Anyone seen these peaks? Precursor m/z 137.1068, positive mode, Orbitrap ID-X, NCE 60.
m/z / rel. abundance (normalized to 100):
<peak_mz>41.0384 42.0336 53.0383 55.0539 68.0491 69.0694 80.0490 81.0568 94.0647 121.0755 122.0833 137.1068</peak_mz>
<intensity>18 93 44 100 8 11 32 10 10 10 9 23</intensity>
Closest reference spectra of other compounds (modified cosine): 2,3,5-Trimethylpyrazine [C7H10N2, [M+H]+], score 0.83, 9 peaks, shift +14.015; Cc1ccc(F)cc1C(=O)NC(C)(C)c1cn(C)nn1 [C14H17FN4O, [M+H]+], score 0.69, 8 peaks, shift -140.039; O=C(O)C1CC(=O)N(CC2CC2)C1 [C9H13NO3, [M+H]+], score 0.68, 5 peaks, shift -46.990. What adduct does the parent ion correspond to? [M+H]+. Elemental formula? C8H12N2. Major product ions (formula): 122.0833 C7H10N2+, 121.0755 C7H9N2+. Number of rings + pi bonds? 4. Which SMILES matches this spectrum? Cc1nc(C)c(C)nc1C. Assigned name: 2,3,5,6-Tetramethylpyrazine.
